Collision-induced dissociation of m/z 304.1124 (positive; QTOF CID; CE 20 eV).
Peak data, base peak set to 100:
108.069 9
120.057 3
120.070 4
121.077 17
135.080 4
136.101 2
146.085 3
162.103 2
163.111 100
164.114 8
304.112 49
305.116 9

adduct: [M+H]+
formula: C15H17N3O2S
fragments: 121.077 C7H9N2+; 120.070 C7H8N2+; 120.057 C6H6N3+; 108.069 C6H8N2+
smiles: c1ccccc1S(=O)(=O)Nc1cccnc1N1CCCC1
